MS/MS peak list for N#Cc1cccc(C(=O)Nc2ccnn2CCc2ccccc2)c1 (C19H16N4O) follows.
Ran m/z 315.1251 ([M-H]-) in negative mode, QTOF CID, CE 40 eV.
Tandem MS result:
102.0357; 16 <C7H4N->
108.0210; 100 <C4H2N3O->
211.0627; 18 <C11H7N4O->
Ion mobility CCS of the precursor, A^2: 176.5
